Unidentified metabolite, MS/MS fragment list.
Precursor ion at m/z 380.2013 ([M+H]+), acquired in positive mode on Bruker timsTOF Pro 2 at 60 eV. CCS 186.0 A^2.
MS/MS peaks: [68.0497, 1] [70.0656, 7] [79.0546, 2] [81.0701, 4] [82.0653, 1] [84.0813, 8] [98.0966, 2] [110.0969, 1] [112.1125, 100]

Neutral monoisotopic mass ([M+H]+): 380.2013 - 1.0073 = 379.1940 Da
Mass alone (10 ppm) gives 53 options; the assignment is C19H29N3O3S, error +2.8 ppm, RDBE 7.
Interpretation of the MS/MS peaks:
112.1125 C7H14N+, loss of C12H16N2O3S
84.0813 C5H10N+, loss of C14H20N2O3S; tetrahydropyridinium (piperidine type)
81.0701 C6H9+, loss of C13H21N3O3S
70.0656 C4H8N+, loss of C15H22N2O3S
ID: CN1CCCCC1CN1CCN(S(=O)(=O)c2cccc3c2OCC3)CC1  FORMULA: C19H29N3O3S
Stereoisomers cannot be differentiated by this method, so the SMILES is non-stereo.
